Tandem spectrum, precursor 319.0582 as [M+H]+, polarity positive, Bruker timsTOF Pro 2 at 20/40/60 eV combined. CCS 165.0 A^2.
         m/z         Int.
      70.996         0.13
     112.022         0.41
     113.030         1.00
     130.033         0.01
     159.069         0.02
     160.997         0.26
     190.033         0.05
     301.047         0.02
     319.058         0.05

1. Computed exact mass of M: 318.0497
2. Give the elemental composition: C15H14N2O2S2
3. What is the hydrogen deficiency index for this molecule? 10
4. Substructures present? benzene ring; thiazole
5. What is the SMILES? Cc1nc(CS(=O)Cc2cc(-c3ccccc3)no2)cs1
6. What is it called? 5-{[(2-methyl-1,3-thiazol-4-yl)methanesulfinyl]methyl}-3-phenyl-1,2-oxazole
